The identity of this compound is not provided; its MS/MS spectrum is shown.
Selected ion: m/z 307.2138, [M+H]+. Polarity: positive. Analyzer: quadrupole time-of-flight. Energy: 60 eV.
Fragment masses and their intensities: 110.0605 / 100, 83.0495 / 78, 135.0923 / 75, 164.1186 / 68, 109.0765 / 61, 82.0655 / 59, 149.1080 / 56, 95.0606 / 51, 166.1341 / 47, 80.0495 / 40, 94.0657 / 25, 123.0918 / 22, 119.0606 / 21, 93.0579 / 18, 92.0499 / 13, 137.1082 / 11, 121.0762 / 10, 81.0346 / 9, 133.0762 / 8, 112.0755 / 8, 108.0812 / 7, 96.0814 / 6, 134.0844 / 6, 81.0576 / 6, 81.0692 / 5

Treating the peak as [M+H]+ leaves a neutral of 307.2138 - 1.0073 = 306.2065 Da.
11 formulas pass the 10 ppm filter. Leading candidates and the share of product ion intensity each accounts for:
C16H26N4O2 +3.1 ppm, 100%
C9H23FN10O +8.1 ppm, 69%
C11H24F2N8 -8.7 ppm, 46%
In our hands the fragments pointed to C16H26N4O2: +3.1 ppm, RDBE 6.
Proposed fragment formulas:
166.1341 C9H16N3+, loss of C7H11NO2
164.1186 C9H14N3+, loss of C7H13NO2
149.1080 C9H13N2+, loss of C7H14N2O2
135.0923 C8H11N2+, loss of C8H16N2O2
110.0605 C6H8NO+, loss of C10H19N3O
109.0765 C6H9N2+, loss of C10H18N2O2
95.0606 C5H7N2+, loss of C11H20N2O2
83.0495 C5H7O+, loss of C11H20N4O
82.0655 C5H8N+, loss of C11H19N3O2
Structural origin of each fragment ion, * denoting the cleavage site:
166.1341 *N1CCC(c2cc(C)n[nH]2)CC1
164.1186 *N1CCC(c2cc(C)n[nH]2)CC1
149.1080 *CCC(CC*)c1cc(C)n[nH]1
95.0606 *C(*)c1cc(C)n[nH]1
Spectrum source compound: COCC1(C(=O)N2CCC(c3cc(C)n[nH]3)CC2)CCNC1, C16H26N4O2.
